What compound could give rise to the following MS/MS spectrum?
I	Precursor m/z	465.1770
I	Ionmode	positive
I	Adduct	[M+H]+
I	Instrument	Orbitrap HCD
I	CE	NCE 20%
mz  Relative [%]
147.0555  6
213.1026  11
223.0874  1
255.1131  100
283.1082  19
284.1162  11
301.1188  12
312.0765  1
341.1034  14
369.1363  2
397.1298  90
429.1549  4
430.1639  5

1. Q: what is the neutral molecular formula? C24H24N4O6
2. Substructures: ester; lactam; alcohol; methoxy; benzene ring; pyrimidine
3. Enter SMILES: COC(=O)C(CC1(O)c2ccccc2N2C(=O)C(C)(C)N(O)C21)n1cnc2ccccc2c1=O
4. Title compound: Tryptoquivaline R
